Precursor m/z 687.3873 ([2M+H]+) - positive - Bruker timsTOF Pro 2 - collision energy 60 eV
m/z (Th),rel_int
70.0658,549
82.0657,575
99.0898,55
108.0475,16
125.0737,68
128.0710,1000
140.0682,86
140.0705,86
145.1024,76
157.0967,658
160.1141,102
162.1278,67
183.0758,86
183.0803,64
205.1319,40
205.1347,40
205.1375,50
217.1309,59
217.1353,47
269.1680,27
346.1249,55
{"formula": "C19H25N3O3", "fragments": "160.1141 C11H14N+; 140.0705 C7H10NO2+; 128.0710 C6H10NO2+; 82.0657 C5H8N+; 70.0658 C4H8N+", "rdbe": "9", "smiles": "N1C(=O)COC12CCN(C(=O)NCC1CC(c3ccccc3)C1)CC2"}
